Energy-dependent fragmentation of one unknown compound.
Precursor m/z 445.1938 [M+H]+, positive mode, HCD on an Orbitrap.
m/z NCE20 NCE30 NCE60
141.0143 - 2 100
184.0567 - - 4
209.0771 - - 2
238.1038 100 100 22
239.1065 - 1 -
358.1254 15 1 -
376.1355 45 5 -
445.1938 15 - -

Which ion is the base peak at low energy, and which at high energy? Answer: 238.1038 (C13H14F2NO+) and 141.0143 (C7H3F2O+), respectively.
fragments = 358.1254 C20H18F2NO3+, 238.1038 C13H14F2NO+, 141.0143 C7H3F2O+
formula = C24H26F2N2O4
smiles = O=C(c1ccc(OCC2CCCN(C(=O)c3ccc(F)c(F)c3)C2)cc1)N1CCOCC1
